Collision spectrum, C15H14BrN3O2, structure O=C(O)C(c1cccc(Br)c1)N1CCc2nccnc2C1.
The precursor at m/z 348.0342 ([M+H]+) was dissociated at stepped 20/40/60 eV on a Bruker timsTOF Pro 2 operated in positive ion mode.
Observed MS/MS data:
# LARGE (>30%)
134.0367 [C6H4N3O+]	348.0348 [C15H15BrN3O2+]	136.0874 [C7H10N3+]
# MEDIUM (5-30%)
107.0611 [C6H7N2+]	78.0463 [C6H6+]	134.0716 [C7H8N3+]	302.0289 [C14H13BrN3+]
# SMALL (<5%)
106.0418 [C5H4N3+]	77.0388 [C6H5+]	212.9555 [C8H6BrO2+]	168.9645 [C7H6Br+]	135.0792
CCS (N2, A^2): 171.5
